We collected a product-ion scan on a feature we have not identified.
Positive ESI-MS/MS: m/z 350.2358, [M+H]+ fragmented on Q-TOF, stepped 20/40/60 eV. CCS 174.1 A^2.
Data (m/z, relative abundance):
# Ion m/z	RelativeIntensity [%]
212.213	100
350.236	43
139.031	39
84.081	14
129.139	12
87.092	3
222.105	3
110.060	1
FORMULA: C18H28FN5O
GROUPS: tertiary amine, urea, pyridine, piperidine, piperazine, aryl fluoride
SMILES: CC(C)N1CCN(C2CCN(C(=O)Nc3ccncc3F)CC2)CC1
